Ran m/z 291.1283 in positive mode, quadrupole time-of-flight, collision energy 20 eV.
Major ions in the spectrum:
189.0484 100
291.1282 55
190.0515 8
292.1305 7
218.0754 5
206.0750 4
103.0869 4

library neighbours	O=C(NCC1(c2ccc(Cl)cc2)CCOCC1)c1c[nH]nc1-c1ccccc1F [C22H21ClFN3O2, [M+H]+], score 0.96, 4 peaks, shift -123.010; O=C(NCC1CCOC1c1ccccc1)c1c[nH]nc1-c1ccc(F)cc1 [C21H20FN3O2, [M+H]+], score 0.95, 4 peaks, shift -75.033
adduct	[M+H]+
neutral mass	290.1201
formula	C14H18N4OS
fragments	218.0754 C11H12N3S+, 206.0750 C10H12N3S+, 189.0484 C10H9N2S+
name	2-(dimethylamino)-N-{2-[4-(pyridin-2-yl)-1,3-thiazol-2-yl]ethyl}acetamide
smiles	CN(C)CC(=O)NCCc1nc(-c2ccccn2)cs1
